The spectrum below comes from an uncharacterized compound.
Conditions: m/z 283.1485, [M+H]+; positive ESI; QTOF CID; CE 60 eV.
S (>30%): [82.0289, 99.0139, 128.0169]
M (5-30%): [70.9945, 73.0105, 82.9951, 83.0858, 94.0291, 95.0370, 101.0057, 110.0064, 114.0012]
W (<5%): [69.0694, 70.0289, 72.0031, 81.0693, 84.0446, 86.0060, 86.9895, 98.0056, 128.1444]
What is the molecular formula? C14H22N2O2S. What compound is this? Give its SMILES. O=C(CSCc1ccon1)NCCC1CCCCC1.
